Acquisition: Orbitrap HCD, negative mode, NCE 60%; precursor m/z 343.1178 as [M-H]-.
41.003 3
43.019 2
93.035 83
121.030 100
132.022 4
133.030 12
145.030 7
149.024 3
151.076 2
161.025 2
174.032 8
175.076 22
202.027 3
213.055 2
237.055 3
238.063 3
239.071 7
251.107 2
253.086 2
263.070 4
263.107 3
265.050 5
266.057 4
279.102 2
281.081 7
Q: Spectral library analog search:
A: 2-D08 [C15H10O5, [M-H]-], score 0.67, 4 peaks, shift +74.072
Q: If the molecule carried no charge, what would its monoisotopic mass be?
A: 344.1260
Q: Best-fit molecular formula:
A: C19H20O6
Q: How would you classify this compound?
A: Benzenoids > Tetralins
Q: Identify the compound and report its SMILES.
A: CC1CC(=O)C2=C(C1)CC(O)C1(O)C2C(=O)c2cccc(O)c2C1O
Q: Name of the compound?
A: Elmycin A
Q: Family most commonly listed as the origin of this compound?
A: Streptomycetaceae
